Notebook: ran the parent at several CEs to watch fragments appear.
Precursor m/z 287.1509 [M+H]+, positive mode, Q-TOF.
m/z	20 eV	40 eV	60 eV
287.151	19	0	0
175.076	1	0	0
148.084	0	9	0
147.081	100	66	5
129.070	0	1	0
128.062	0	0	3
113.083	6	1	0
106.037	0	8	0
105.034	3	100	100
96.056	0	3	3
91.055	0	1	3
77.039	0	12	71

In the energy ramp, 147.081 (C10H11O+) starts as the base peak and 105.034 (C7H5O+) ends as it.
fragments	147.081 C10H11O+, 105.034 C7H5O+, 77.039 C6H5+
formula	C15H18N4O2
smiles	O=C(NCCc1ncn[nH]1)C1(c2ccccc2)CCCO1
